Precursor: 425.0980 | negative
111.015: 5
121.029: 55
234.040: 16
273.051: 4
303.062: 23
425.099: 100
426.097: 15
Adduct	[M-H]-
Neutral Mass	426.1050
Candidate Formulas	C22H19FN2O4S (+0.8 ppm), C17H17ClF6N4 (+1.6 ppm), C10H16F6N8O2S (+7.4 ppm); 275 CHNOPSFCl formulas within 10 ppm
Formula	C22H19FN2O4S
Smiles	Cc1cc(NC(=O)c2cccc(F)c2)sc1C(=O)N1CCOc2cc(O)ccc2C1
Instrument	Bruker timsTOF Pro 2
Collision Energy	20/40/60 eV combined
Ccs	204.6
